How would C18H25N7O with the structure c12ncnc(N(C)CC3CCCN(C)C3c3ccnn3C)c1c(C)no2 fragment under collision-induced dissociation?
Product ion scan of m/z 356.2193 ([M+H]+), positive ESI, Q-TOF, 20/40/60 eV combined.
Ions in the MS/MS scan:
+++ > 30 %:
177.0775 [C8H9N4O+] 356.2199 [C18H26N7O+] 192.1500 [C11H18N3+]
++ 5–30 %:
110.0969 [C7H12N+] 95.0617 [C5H7N2+] 135.0913 [C8H11N2+] 96.0567 107.0245 69.0453 [C3H5N2+]
+ ≤ 5 %:
97.0887 [C6H11N+] 107.0629 325.1778 [C17H21N6O+] 93.0453 [C5H5N2+] 150.0665 96.0813 [C6H10N+] 83.0609 [C4H7N2+] 161.1077 [C10H13N2+]
CCS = 184.9
